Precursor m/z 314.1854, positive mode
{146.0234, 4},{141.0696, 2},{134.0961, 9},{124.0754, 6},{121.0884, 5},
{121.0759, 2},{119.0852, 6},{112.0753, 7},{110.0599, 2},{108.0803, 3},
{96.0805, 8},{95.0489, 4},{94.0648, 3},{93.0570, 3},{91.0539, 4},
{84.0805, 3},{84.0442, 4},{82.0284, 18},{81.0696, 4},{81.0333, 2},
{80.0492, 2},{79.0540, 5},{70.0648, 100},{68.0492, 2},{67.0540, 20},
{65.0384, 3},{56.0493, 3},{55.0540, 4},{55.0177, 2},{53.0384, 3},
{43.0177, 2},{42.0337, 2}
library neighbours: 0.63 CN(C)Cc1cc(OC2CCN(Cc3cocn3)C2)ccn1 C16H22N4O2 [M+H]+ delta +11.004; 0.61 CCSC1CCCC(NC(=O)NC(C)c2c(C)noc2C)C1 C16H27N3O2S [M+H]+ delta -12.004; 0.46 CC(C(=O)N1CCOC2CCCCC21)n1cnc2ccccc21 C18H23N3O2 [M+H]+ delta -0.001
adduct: [M+H]+
candidate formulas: C18H23N3O2 (-2.9 ppm), C12H28ClN3O4 (+4.1 ppm), C11H28N3O5P (+4.7 ppm); 13 CHNOPSFCl formulas within 5 ppm
formula: C18H23N3O2
rdbe: 9
smiles: Cc1cc(C)c(NC(=O)N2CCCC2c2cc(C)no2)c(C)c1
instrument: Orbitrap ID-X
collision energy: NCE 60
